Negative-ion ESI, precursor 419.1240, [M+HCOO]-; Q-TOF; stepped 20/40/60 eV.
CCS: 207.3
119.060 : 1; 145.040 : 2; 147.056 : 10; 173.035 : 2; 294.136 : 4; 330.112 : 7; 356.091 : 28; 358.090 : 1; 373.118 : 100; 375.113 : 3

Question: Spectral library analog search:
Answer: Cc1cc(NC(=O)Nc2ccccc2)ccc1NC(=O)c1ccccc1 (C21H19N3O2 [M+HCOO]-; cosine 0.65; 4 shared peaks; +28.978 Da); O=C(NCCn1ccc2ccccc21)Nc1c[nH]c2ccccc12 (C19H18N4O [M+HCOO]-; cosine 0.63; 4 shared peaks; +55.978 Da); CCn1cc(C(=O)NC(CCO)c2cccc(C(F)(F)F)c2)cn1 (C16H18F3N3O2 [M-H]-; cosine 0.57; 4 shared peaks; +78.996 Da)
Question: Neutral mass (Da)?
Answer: 374.1258
Question: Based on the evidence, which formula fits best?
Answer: C17H19ClN6O2
Question: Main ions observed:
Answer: 373.118 C17H18ClN6O2-, 356.091 C17H15ClN5O2-, 330.112 C16H17ClN5O-, 294.136 C16H16N5O-, 147.056 C8H7N2O-
Question: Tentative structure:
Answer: NC(=O)Nc1cccc(CNC(=O)c2nc(N3CCCC3)ncc2Cl)c1
